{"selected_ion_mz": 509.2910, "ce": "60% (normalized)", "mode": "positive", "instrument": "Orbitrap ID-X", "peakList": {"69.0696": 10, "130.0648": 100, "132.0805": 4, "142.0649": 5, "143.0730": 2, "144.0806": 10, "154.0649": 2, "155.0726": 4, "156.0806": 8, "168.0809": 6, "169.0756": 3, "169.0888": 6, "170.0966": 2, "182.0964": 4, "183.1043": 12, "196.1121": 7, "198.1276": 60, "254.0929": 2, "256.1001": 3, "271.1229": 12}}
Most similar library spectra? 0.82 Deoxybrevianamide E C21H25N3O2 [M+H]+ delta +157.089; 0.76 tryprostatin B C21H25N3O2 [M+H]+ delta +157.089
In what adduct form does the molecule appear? [M+H]+
Possible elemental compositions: C32H36N4O2 (-0.2 ppm), C25H41F4N2O2P (-0.9 ppm), C19H35F3N10O3 (-1.7 ppm), C17H34F6N10O (+3.1 ppm); 88 CHNOPSFCl formulas within 5 ppm
Molecular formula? C32H36N4O2
Precursor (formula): C32H37N4O2+
Any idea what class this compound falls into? Indoles and derivatives / Pyrroloindoles
Groups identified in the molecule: lactam, aniline nitrogen, benzene ring, piperazine, pyrrolidine
Structure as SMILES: C=CC(C)(C)C12CC3C(=O)N4C(CC5(C(C)(C)C=C)c6ccccc6NC45)C(=O)N3C1Nc1ccccc12
What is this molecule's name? Amauromine
